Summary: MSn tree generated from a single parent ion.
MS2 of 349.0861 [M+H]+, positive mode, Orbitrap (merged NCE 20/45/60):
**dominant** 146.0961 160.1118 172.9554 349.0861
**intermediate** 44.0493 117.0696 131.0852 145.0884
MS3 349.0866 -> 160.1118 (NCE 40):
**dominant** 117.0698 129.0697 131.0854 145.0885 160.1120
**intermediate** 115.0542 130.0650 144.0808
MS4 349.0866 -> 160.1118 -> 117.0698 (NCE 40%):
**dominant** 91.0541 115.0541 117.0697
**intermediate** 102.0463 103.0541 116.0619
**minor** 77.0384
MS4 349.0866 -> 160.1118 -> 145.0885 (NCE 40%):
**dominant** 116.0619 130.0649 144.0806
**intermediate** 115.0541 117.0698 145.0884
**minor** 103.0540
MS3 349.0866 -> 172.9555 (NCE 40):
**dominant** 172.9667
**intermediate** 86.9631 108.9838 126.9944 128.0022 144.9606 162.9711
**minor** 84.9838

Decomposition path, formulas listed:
C18H19Cl2N2O+ -(C7H5Cl2NO)-> C11H14N+ -(C2H5N)-> C9H9+
C18H19Cl2N2O+ -(C7H5Cl2NO)-> C11H14N+ -(CH3)-> C10H11N+
C18H19Cl2N2O+ -(C11H16N2)-> C7H3Cl2O+
1. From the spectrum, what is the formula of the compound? C18H18Cl2N2O
2. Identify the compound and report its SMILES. CN1CCc2ccccc2C1CNC(=O)c1ccc(Cl)c(Cl)c1
3. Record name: BPR1M97
